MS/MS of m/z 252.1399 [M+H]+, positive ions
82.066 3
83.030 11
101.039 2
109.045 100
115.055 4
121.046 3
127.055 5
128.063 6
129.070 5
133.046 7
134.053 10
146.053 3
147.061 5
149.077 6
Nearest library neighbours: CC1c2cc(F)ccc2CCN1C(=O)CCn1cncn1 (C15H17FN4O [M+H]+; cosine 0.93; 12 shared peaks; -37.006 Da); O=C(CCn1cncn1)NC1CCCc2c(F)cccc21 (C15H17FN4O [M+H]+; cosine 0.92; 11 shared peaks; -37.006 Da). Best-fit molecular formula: C14H18FNO2. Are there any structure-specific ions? 109.045 = fluorobenzyl. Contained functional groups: carboxylic acid, tertiary amine, benzene ring, pyrrolidine, aryl fluoride. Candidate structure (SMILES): O=C(O)CCN1CCC(Cc2ccc(F)cc2)C1. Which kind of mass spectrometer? Bruker timsTOF Pro 2. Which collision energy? 60 eV.
